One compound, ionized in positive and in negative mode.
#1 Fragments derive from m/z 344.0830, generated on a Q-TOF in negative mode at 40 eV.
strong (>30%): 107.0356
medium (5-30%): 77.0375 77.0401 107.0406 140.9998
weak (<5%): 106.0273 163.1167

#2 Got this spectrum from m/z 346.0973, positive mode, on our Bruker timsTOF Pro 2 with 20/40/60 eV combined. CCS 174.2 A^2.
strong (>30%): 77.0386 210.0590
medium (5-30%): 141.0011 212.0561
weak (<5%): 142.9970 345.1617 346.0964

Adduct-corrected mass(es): 345.0903 from 344.0830 as [M-H]-, 345.0900 from 346.0973 as [M+H]+.
Q: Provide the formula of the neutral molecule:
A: C15H15N5O3S
Q: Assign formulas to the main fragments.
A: from the [M+H]+ precursor, 210.0590 C10H12NO2S+, 141.0011 C6H5O2S+, 77.0386 C6H5+
Q: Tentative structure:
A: O=S(=O)(c1ccccc1)N1CCCC1c1nc(-c2cc[nH]n2)no1
